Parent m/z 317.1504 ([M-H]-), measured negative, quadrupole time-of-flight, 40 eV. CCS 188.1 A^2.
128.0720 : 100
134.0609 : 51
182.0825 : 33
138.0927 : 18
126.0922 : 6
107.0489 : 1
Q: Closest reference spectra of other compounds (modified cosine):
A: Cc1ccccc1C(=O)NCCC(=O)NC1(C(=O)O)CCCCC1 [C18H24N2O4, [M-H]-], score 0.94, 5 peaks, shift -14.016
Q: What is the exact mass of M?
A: 318.1580
Q: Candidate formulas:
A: C17H22N2O4 (-0.9 ppm), C12H25F3N2O2S (-3.8 ppm), C15H19FN6O (-8.7 ppm), C17H22F4O (-9.4 ppm); 35 CHNOPSFCl formulas within 10 ppm
Q: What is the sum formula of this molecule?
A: C17H22N2O4
Q: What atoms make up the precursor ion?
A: C17H21N2O4-
Q: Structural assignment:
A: Cc1ccccc1C(=O)NCCC(=O)N1CCC(C(=O)O)CC1
Q: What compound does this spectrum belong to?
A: 1-{3-[(2-methylphenyl)formamido]propanoyl}piperidine-4-carboxylic acid
